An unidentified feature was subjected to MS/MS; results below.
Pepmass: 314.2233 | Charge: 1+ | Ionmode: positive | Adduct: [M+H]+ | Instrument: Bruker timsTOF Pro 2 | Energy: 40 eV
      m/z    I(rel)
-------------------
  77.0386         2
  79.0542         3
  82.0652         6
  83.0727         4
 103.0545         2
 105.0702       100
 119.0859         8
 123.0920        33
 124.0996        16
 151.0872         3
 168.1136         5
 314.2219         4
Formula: C19H27N3O
Assigned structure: c1(C(NC(=O)Cc2c(C)nn(C)c2C)C(C)C)ccccc1C
